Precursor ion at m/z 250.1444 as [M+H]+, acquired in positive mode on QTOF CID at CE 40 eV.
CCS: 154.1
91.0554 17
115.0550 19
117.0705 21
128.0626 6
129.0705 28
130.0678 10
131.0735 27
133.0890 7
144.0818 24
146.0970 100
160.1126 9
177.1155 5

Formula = C14H19NO3
Fragments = 146.0970 C10H12N+; 131.0735 C9H9N+; 129.0705 C10H9+
Groups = carboxylic acid, tertiary amine, benzene ring, morpholine
Smiles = CC(C(=O)O)N1CCOC(C)(c2ccccc2)C1
